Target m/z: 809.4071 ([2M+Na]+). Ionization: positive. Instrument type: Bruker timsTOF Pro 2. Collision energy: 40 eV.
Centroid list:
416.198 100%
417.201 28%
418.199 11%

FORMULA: C20H31N3O3S
